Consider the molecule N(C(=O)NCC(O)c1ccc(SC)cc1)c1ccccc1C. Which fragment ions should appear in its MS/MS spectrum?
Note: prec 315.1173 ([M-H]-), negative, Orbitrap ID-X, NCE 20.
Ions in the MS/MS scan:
Peak m/z | I(rel) | Annotation
41.9980 | 28 | CNO-
106.0654 | 4 | C7H8N-
123.0266 | 5 | C7H7S-
167.0163 | 6 | 
180.0480 | 19 | C9H10NOS-
208.0427 | 100 | C10H10NO2S-
